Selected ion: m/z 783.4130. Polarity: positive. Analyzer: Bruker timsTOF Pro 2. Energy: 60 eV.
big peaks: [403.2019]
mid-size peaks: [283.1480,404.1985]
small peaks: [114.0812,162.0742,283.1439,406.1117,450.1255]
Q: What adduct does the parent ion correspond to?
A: [2M+Na]+
Q: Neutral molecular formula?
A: C23H28N2O3
Q: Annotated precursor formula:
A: C46H56N4NaO6+
Q: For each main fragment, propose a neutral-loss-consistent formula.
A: 283.1439 C17H19N2O2+
Q: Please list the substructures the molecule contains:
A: amide; methoxy; aniline nitrogen; benzene ring
Q: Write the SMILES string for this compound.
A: COCC(Nc1ccc2c(c1)N(C(=O)Cc1cccc(OC)c1)CC2)C1CC1
